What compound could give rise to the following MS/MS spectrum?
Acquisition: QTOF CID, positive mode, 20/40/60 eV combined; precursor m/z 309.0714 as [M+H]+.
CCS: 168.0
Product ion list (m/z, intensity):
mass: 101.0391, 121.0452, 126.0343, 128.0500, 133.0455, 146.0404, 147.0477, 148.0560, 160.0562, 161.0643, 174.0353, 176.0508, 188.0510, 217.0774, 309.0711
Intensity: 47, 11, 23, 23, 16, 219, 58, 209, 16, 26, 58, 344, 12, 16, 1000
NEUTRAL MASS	308.0631
PRECURSOR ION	C14H14FN2O3S+
FORMULA	C14H13FN2O3S
SMILES	O=C(c1cnc2ccc(F)cc2c1)N1CCS(=O)(=O)CC1
NAME	4-(6-fluoroquinoline-3-carbonyl)-1lambda6-thiomorpholine-1,1-dione
